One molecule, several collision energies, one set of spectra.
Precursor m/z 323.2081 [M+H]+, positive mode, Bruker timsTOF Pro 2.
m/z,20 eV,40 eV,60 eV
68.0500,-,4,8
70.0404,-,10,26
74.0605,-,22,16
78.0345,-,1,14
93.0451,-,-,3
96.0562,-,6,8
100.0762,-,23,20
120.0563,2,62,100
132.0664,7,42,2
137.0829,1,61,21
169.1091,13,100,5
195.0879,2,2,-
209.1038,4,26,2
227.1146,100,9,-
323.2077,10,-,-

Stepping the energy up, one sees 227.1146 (C9H15N4O3+) lose its lead to 120.0563 (C6H6N3+).
{"fragments": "227.1146 C9H15N4O3+, 209.1038 C9H13N4O2+, 169.1091 C7H13N4O+, 137.0829 C6H9N4+, 132.0664 C5H10NO3+, 120.0563 C6H6N3+, 100.0762 C5H10NO+, 78.0345 C5H4N+", "formula": "C16H26N4O3", "smiles": "COC1CC(c2ncn[nH]2)N(C(=O)COC2CCC(C)CC2)C1"}
